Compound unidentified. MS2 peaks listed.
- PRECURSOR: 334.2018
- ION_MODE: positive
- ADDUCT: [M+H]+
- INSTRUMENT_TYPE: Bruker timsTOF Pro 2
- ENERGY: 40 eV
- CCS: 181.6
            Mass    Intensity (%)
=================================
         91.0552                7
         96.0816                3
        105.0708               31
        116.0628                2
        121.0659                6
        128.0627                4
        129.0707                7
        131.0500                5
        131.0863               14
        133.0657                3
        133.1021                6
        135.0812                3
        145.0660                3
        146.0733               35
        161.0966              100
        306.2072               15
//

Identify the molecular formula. C19H27NO4. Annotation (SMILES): COCC1(CO)CCN(C(=O)C2(c3ccc(C)c(OC)c3)CC2)C1.
